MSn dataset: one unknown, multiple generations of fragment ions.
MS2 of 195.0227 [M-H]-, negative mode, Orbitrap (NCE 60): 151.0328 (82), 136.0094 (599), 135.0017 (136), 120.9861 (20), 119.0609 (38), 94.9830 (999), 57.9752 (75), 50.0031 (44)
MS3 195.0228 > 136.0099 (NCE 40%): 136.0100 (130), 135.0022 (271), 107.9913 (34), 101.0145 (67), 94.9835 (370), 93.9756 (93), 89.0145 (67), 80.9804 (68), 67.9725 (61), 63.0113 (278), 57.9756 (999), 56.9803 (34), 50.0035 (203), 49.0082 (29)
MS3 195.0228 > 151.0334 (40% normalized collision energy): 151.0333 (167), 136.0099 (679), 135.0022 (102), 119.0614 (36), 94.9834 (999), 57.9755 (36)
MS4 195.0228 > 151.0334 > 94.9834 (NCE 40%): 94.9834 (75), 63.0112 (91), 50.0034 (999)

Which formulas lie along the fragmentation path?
C8H7N2O2S- -(C2H3O2)-> C6H4N2S-
C8H7N2O2S- -(CO2)-> C7H7N2S-
Formula	C8H8N2O2S
Smiles	Cc1nn(C)c2sc(C(=O)O)cc12
